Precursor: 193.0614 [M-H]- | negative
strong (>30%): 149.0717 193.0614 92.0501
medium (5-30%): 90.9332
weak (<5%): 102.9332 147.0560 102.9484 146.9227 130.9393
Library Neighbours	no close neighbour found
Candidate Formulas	C7H12F2N2S (-1.3 ppm), C9H10N2O3 (-2.4 ppm)
Formula	C9H10N2O3
Fragments	149.0717 C8H9N2O-; 147.0560 C8H7N2O-; 92.0501 C6H6N-
Neutral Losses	CO2 (carbon dioxide) to 149.0717; CH2O2 (formic acid (or H2O + CO)) to 147.0560
Groups	carboxylic acid, amide, aniline nitrogen, benzene ring
Smiles	c1cc(C(=O)NCC(=O)O)ccc1N
Name	4-Aminohippuric acid
Reported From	Daphnia magna
Instrument	Orbitrap ID-X
Collision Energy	stepped or merged NCE 20/30/60
